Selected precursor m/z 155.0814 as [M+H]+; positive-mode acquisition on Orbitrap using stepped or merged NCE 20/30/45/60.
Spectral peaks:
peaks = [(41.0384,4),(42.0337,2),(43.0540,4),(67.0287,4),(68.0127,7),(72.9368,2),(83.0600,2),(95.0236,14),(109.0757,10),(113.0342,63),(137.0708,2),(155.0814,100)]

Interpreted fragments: 113.0342 C4H5N2O2+, 109.0757 C6H9N2+, 95.0236 C4H3N2O+, 67.0287 C3H3N2+, 43.0540 C3H7+, 41.0384 C3H5+. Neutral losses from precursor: C3H6 (propene) to 113.0342, CH2O2 (formic acid (or H2O + CO)) to 109.0757, C4H8O2 (C4H8O2) to 67.0287. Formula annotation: C7H10N2O2. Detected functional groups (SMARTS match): carboxylic acid, imidazole. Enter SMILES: CC(C)n1cnc(C(=O)O)c1.
